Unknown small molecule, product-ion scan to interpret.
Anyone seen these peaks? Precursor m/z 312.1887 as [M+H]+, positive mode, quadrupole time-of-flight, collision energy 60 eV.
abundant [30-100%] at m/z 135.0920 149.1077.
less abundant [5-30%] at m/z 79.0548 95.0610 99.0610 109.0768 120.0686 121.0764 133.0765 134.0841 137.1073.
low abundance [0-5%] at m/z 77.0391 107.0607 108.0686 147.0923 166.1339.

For [M+H]+ the neutral molecule weighs 312.1887 - 1.0073 = 311.1814.
10 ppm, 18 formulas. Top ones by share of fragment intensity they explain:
C11H21N9O2 -1.3 ppm, 95%
C16H23F2N3O +1.6 ppm, 100%
C14H28F2NO2P -3.7 ppm, 98%
C19H22FN3 +5.3 ppm, 100%
C16H26FN3S -5.5 ppm, 100%
Coverage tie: C16H23F2N3O and C19H22FN3. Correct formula C16H23F2N3O, mass error +1.6 ppm, RDBE 6.
Proposed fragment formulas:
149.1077 C9H13N2+, loss of C7H11F2NO
137.1073 C8H13N2+, loss of C8H11F2NO
135.0920 C8H11N2+, loss of C8H13F2NO
134.0841 C8H10N2+, loss of C8H14F2NO
133.0765 C8H9N2+, loss of C8H15F2NO
121.0764 C7H9N2+, loss of C9H15F2NO
120.0686 C7H8N2+, loss of C9H16F2NO
99.0610 C6H8F+, loss of C10H16FN3O
77.0391 C6H5+, loss of C10H19F2N3O
Annotated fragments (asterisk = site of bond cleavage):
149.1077 *CC1CCCn2cc(C)nc21
137.1073 *C1CCCn2cc(C)nc21
135.0920 *C1CCCn2cc(C)nc21
134.0841 *C1CCCn2cc(C)nc21
Note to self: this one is Cc1cn2c(n1)C(CNC(=O)C1CCCC(F)(F)C1)CCC2, C16H23F2N3O.
